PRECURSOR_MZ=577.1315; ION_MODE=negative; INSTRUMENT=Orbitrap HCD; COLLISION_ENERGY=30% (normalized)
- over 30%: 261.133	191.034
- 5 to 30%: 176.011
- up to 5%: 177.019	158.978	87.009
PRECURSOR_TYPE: [M+Cl]-
Mass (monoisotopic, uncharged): 542.1636
Precursor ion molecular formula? C24H30ClO14-
Mass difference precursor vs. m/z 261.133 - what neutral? C12H9ClO8
Which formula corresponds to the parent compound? C24H30O14
Q: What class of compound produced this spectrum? Coumarins and derivatives / Coumarin glycosides
Which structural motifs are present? ester; alcohol; methoxy; glycoside; benzene ring
Deduced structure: COc1cc2ccc(=O)oc2cc1OC1OC(COC2OC(C)C(O)C(O)C2O)C(O)C(OC(C)=O)C1O
